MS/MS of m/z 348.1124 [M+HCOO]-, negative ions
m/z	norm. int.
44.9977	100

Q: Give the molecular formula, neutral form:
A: C16H18ClN3O
Q: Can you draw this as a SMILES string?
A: Cn1cc(C2CC2C(=O)NCCc2ccc(Cl)cc2)cn1
Q: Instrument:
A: Orbitrap ID-X
Q: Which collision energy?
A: NCE 20
